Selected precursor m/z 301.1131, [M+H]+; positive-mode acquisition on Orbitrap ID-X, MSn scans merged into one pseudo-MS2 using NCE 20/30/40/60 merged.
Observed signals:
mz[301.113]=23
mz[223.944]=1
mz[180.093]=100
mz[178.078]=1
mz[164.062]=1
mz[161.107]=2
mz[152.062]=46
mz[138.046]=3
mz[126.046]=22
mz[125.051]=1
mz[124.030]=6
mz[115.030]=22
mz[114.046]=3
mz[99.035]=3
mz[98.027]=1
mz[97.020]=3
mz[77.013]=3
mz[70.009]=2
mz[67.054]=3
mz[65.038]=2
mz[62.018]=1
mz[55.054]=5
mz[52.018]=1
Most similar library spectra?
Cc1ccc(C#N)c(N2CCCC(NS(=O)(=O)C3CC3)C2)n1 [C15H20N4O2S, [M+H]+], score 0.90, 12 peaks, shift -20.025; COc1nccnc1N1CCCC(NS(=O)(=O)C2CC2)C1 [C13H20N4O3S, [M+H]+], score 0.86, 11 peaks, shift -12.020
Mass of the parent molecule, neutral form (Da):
300.1056
Write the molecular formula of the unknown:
C12H17FN4O2S
Assigned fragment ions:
180.093 C9H11FN3+, 152.062 C7H7FN3+, 126.046 C5H5FN3+
Structural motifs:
sulfonamide; piperidine; pyrimidine; aryl fluoride
Canonical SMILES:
O=S(=O)(NC1CCCN(c2ncc(F)cn2)C1)C1CC1
